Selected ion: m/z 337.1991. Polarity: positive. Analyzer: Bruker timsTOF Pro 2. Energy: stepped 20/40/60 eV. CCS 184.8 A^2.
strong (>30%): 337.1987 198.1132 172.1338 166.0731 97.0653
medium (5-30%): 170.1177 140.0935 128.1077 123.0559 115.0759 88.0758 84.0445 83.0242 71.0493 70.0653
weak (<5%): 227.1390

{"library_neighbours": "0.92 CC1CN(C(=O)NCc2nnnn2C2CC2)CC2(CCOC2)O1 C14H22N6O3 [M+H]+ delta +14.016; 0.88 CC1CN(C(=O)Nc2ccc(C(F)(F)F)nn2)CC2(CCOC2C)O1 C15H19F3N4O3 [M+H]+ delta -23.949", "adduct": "[M+H]+", "neutral_mass": "336.1910", "formula": "C15H24N6O3", "fragments": "172.1338 C9H18NO2+, 166.0731 C6H8N5O+, 97.0653 C6H9O+", "rdbe": "7", "smiles": "C12(CCOC1C)CN(C(=O)NCc1nnnn1C1CC1)CC(C)O2", "name": "N-[(1-cyclopropyl-1H-1,2,3,4-tetrazol-5-yl)methyl]-1,7-dimethyl-2,6-dioxa-9-azaspiro[4.5]decane-9-carboxamide"}
